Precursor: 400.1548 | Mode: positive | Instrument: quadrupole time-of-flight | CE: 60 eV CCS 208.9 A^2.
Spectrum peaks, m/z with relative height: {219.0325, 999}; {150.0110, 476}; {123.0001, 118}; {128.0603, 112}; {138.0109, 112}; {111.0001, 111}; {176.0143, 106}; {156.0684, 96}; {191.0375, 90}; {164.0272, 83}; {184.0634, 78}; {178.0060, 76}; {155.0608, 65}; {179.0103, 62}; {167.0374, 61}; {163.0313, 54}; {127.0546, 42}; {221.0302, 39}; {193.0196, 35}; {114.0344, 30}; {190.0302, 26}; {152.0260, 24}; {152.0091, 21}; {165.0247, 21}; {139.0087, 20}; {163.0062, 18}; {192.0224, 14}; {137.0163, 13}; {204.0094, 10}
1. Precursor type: [M+H]+
2. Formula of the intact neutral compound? C20H22ClN5O2
3. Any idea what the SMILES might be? Cc1cc(CN2CCN(C(=O)c3cn(-c4ccc(Cl)cc4)nc3C)CC2)no1
